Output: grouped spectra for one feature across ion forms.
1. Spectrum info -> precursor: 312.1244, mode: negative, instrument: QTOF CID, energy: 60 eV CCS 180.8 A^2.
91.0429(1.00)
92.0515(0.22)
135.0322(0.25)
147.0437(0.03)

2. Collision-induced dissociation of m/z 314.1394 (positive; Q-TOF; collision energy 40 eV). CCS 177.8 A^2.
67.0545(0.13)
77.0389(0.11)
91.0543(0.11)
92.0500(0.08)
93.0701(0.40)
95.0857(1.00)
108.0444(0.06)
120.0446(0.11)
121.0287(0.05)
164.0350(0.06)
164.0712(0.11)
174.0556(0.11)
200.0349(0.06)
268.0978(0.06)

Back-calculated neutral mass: 313.1317 from 312.1244 as [M-H]-; 313.1321 from 314.1394 as [M+H]+.
Question: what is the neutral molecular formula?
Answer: C18H19NO4
Question: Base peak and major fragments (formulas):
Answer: from the [M-H]- precursor, 135.0322 C7H5NO2-, 92.0515 C6H6N-, 91.0429 C6H5N-
Question: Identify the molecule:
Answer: ethyl 4-(5-methyl-1,3-dioxo-2,3,3a,4,7,7a-hexahydro-1H-isoindol-2-yl)benzoate
Question: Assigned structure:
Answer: CCOC(=O)c1ccc(N2C(=O)C3CC=C(C)CC3C2=O)cc1
